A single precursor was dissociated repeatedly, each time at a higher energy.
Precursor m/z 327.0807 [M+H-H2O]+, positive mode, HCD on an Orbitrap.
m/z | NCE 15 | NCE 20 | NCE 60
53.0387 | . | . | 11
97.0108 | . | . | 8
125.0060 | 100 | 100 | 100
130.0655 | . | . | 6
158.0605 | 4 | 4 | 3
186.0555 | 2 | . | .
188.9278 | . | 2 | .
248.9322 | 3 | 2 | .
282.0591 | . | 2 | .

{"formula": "C17H16N2O4S", "smiles": "Cc1ccc(C(=O)CC2(O)C(=O)N(CC(N)=O)c3ccccc32)s1"}
